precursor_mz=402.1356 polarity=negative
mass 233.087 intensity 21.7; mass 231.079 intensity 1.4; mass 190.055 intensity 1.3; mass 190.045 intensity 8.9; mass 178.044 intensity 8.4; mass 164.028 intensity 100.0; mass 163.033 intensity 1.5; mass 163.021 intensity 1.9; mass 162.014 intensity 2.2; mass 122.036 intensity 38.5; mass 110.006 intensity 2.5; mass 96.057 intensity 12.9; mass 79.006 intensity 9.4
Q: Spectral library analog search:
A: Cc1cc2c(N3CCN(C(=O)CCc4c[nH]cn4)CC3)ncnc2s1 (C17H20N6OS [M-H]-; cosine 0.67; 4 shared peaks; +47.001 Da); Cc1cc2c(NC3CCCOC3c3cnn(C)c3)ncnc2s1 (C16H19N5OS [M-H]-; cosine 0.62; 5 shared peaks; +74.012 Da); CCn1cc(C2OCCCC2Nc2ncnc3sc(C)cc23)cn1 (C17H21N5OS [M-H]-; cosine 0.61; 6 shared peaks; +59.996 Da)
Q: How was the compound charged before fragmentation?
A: [M+HCOO]-
Q: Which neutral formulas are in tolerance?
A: C16H19N7OS (+0.6 ppm), C23H19NO3 (+2.5 ppm), C21H21F2NS (+3.1 ppm), C13H17F6N5 (-4.0 ppm), C11H19F4N7S (+4.3 ppm); 70 CHNOPSFCl formulas within 10 ppm
Q: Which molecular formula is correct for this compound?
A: C16H19N7OS
Q: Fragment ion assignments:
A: 233.087 C11H13N4S-; 190.045 C9H8N3S-; 178.044 C8H8N3S-; 164.028 C7H6N3S-; 122.036 C5H4N3O-; 96.057 C4H6N3-
Q: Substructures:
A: amide, piperazine, thiophene, pyrimidine
Q: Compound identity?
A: 2-(1-methyl-1H-1,2,3-triazol-5-yl)-1-(4-{6-methylthieno[2,3-d]pyrimidin-4-yl}piperazin-1-yl)ethan-1-one
Q: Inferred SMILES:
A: c1nc(N2CCN(C(=O)Cc3cnnn3C)CC2)c2cc(C)sc2n1
Q: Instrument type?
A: Bruker timsTOF Pro 2
Q: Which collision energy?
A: 60 eV
Q: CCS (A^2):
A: 195.0
